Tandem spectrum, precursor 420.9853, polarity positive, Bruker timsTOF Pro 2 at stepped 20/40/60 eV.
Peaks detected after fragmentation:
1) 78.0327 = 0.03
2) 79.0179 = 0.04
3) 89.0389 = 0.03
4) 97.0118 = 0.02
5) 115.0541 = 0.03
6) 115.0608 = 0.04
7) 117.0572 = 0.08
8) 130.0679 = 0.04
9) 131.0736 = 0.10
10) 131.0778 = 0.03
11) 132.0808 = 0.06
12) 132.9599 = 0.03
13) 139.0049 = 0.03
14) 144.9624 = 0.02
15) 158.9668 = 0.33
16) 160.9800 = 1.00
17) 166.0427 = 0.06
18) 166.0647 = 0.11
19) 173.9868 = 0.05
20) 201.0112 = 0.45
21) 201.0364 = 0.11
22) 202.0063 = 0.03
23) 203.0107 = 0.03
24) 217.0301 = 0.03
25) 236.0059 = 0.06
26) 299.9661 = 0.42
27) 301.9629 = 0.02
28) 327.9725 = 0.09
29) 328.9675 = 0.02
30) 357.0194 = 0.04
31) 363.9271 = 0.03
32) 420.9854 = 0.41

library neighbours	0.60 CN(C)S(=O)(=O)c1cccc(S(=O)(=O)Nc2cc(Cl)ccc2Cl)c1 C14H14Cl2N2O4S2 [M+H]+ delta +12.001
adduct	[M+H]+
formula	C15H14Cl2N2O4S2
fragments	363.9271 C12H8Cl2NO4S2+, 299.9661 C12H8Cl2NO2S+
smiles	O=S(=O)(Nc1cc(Cl)ccc1Cl)c1cccc(S(=O)(=O)NC2CC2)c1
